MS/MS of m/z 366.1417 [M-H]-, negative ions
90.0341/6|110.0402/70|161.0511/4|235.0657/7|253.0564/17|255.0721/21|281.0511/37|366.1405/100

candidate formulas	C12H25ClF3N3O4 (+1.1 ppm), C11H25F3N3O5P (+1.6 ppm), C21H19F2N3O (-1.7 ppm), C15H24ClF6N (-3.2 ppm); 36 CHNOPSFCl formulas within 5 ppm
formula	C21H19F2N3O
fragments	255.0721 C15H9F2N2-; 253.0564 C15H7F2N2-; 110.0402 C6H5FN-
smiles	O=C(c1cnc2ccc(F)cc2c1Nc1cccc(F)c1)N1CCCCC1
instrument	Orbitrap ID-X
collision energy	stepped or merged NCE 20/45/60
